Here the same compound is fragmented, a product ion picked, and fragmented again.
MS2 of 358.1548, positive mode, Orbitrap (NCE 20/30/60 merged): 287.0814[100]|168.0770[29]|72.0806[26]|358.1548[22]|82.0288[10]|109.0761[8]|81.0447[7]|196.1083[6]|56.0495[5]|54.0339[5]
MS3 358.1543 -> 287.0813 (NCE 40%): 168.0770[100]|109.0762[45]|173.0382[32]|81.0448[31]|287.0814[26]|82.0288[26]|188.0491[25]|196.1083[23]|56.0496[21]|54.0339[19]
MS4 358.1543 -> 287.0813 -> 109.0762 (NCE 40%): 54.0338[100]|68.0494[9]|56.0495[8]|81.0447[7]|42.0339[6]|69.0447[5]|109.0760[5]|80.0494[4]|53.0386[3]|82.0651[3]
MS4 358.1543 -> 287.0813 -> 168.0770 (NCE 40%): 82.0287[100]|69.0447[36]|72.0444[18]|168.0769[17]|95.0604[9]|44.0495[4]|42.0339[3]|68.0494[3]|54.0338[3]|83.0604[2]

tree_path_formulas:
C14H24N5O4S+ -(C4H9N)-> C10H15N4O4S+ -(C3H5NO2S)-> C7H10N3O2+
ADDUCT	[M+H]+
FORMULA	C14H23N5O4S
SMILES	Cn1c(N2CCC(NS(=O)(=O)N3CCCC3)C2)cc(=O)n(C)c1=O
